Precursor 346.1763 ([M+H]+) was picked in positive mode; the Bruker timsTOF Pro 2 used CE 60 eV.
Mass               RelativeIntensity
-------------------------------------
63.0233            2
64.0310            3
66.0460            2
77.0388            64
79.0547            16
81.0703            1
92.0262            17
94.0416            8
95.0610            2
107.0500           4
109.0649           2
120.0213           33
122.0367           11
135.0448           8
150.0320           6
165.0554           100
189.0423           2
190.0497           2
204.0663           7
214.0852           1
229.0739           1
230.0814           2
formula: C18H23N3O4
groups: methoxy, secondary amine, benzene ring, pyrazole
smiles: COc1cc(CNC2CCCOC2c2cnn(C)c2)cc2c1OCO2
name: (2R,3S)-N-[(7-methoxy-1,3-dioxaindan-5-yl)methyl]-2-(1-methyl-1H-pyrazol-4-yl)oxan-3-amine
